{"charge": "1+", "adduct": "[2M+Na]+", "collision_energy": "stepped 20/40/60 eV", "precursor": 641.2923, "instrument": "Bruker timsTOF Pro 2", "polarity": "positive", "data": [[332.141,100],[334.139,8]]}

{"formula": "C15H23N3O2S"}
